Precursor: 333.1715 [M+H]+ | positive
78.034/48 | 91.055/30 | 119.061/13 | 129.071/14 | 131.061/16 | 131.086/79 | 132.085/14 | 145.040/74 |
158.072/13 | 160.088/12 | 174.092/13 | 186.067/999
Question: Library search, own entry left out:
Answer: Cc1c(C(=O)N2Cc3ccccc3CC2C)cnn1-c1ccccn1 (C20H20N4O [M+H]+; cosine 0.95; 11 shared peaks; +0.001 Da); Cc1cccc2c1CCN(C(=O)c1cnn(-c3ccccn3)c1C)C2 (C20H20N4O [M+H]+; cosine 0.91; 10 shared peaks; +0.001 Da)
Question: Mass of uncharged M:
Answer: 332.1637
Question: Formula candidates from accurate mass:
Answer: C20H20N4O (+1.5 ppm), C14H27F3O3S (+2.8 ppm), C16H26ClFN2O2 (-7.4 ppm), C17H30ClO2P (-8.9 ppm); 42 CHNOPSFCl formulas within 10 ppm
Question: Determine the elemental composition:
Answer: C20H20N4O
Question: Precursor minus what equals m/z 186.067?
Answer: C10H13N
Question: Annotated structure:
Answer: Cc1c(C(=O)N2CCc3ccccc3C2C)cnn1-c1ccccn1
Question: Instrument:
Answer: Bruker timsTOF Pro 2
Question: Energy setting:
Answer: 40 eV
Question: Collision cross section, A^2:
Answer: 181.7
